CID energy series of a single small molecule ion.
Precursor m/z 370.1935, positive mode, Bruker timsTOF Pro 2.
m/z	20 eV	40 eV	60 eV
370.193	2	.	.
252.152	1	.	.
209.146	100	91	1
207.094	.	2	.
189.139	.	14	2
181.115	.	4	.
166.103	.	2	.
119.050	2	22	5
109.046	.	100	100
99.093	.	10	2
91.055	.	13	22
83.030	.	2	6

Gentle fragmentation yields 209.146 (C12H18FN2+) as the main ion, while stronger fragmentation makes 109.046 (C7H6F+) the main ion.
adduct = [M+H]+
fragments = 209.146 C12H18FN2+, 109.046 C7H6F+, 99.093 C5H11N2+
formula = C21H24FN3O2
smiles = O=C(NC1COc2ccccc21)N1CCCN(Cc2ccc(F)cc2)CC1
